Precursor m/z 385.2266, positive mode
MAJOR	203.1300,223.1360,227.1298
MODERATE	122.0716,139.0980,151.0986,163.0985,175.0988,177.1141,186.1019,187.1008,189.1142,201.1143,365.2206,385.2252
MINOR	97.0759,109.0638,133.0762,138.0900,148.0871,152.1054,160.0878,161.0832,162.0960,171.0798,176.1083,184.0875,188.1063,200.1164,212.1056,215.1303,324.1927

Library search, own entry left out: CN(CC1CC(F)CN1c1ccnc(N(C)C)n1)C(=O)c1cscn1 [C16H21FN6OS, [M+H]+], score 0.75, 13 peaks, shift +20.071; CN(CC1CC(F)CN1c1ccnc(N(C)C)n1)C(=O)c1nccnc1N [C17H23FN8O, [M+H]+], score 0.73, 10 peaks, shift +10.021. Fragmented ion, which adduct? [M+H]+. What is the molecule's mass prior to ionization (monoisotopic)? 384.2186. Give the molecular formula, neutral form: C19H25FN8. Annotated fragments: 227.1298 C13H15N4+; 223.1360 C11H16FN4+; 203.1300 C11H15N4+; 201.1143 C11H13N4+; 186.1019 C11H12N3+; 177.1141 C9H13N4+; 175.0988 C9H11N4+; 163.0985 C8H11N4+. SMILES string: Cc1nnc(N(C)CC2CC(F)CN2c2ccnc(N(C)C)n2)c(C#N)c1C. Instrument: Bruker timsTOF Pro 2. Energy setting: 40 eV. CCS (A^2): 195.8.
